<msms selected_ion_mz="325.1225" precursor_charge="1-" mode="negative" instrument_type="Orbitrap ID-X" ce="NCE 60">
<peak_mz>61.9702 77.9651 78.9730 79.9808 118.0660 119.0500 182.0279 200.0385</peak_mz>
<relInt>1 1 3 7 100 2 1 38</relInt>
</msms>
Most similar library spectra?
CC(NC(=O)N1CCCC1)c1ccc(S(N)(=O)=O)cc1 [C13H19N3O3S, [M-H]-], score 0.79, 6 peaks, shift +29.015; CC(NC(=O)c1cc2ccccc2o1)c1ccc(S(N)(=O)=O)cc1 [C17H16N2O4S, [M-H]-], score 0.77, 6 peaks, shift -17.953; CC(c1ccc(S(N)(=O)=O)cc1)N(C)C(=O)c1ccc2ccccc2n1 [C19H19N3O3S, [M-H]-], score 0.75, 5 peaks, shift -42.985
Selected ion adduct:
[M-H]-
What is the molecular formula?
C15H22N2O4S
Which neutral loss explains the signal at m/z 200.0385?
C7H11NO
Putative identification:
Hydroxyhexamide
Proposed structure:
CC(O)c1ccc(S(=O)(=O)NC(=O)NC2CCCCC2)cc1
